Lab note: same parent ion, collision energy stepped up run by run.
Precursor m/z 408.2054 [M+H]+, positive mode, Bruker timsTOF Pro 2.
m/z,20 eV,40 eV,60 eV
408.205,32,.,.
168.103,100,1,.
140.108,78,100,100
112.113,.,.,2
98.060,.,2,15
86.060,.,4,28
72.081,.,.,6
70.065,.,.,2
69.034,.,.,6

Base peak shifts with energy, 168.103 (C9H14NO2+) first, then 140.108 (C8H14NO+) at the top of the ramp.
- Which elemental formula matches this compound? C21H30ClN3O3
- Which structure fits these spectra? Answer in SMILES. CC(C)C(C(=O)N1CCN(CCOc2ccc(Cl)cc2)CC1)N1CCCC1=O
